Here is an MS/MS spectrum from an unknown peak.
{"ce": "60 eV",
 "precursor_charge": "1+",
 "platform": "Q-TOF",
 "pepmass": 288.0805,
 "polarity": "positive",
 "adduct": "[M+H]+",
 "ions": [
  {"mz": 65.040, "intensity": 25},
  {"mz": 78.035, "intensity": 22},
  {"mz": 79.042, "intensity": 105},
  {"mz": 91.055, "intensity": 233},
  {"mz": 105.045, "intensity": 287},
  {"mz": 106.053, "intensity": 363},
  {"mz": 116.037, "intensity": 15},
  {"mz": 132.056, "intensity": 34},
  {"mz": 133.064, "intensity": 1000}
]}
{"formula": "C14H13N3O2S", "name": "N-(1H-1,3-benzodiazol-2-yl)-2-methylbenzene-1-sulfonamide", "smiles": "Cc1ccccc1S(=O)(=O)Nc1nc2ccccc2[nH]1"}
